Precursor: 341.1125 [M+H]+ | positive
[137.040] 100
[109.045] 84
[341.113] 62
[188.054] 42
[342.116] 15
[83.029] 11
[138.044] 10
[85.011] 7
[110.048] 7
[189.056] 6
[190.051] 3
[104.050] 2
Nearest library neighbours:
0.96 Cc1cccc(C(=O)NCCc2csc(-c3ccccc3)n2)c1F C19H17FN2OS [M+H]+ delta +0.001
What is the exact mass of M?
340.1046
Which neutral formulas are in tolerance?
C19H17FN2OS (+1.9 ppm), C18H19ClF2O2 (+3.1 ppm), C11H16N8O3S (-4.1 ppm), C9H21ClN8S2 (+9.7 ppm); 86 CHNOPSFCl formulas within 10 ppm
Formula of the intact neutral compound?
C19H17FN2OS
Assigned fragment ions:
137.040 C8H6FO+, 109.045 C7H6F+
Structurally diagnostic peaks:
109.045 = fluorobenzyl
Deduced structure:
Cc1c(F)cccc1C(=O)NCCc1csc(-c2ccccc2)n1
Instrument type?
Bruker timsTOF Pro 2
Energy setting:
stepped 20/40/60 eV
Collision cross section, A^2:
178.8
